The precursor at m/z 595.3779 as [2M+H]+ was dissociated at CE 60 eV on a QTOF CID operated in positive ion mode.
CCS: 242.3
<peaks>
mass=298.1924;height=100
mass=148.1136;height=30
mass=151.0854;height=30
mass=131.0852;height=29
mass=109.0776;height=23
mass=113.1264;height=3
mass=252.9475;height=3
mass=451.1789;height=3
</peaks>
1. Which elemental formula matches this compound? C18H23N3O
2. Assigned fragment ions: 298.1924 C18H24N3O+; 148.1136 C10H14N+; 131.0852 C10H11+; 109.0776 C6H9N2+
3. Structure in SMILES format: C1Cc2ccccc2C(C)N1C(=O)CCc1c(C)n[nH]c1C
